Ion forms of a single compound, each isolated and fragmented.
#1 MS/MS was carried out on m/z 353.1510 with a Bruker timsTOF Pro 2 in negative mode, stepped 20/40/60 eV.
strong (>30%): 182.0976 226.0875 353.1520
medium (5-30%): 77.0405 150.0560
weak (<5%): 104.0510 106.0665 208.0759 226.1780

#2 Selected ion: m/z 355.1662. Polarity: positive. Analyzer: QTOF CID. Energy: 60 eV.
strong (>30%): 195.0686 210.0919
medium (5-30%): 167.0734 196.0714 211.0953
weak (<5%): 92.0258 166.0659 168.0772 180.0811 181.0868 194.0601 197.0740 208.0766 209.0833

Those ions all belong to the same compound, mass 354.1583 from 353.1510 as [M-H]-; 354.1589 from 355.1662 as [M+H]+.
Formula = C20H22N2O4
Fragments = from the [M-H]- precursor, 182.0976 C13H12N-; 106.0665 C7H8N-; 77.0405 C6H5-
Smiles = CN(c1ccccc1)c1ccccc1C(=O)N1CCOC(CC(=O)O)C1
Name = 2-(4-{2-[methyl(phenyl)amino]benzoyl}morpholin-2-yl)acetic acid
